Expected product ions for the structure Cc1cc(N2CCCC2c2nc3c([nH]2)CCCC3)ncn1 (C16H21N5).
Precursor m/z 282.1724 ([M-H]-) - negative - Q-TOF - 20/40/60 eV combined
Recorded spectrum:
m/z|intensidade|atribuição
133.0766|100|C8H9N2-
108.0568|89|C5H6N3-
282.1725|23|C16H20N5-
173.1061|14|
161.1084|13|C10H13N2-
81.0449|5|C4H5N2-
CCS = 172.5
